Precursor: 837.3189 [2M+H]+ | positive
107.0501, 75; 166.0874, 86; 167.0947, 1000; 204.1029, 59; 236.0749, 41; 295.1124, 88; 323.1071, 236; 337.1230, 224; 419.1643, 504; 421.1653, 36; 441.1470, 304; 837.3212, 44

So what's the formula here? C21H26N2O5S. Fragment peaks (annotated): 236.0749 C12H14NO2S+, 166.0874 C9H12NO2+, 107.0501 C7H7O+. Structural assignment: CC(=O)N1CCc2ccc(S(=O)(=O)N3CCOCC3c3ccc(C)o3)cc2CC1. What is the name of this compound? 1-(7-{[3-(5-methylfuran-2-yl)morpholin-4-yl]sulfonyl}-2,3,4,5-tetrahydro-1H-3-benzazepin-3-yl)ethan-1-one. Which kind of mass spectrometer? Bruker timsTOF Pro 2. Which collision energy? stepped 20/40/60 eV. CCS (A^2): 270.7.
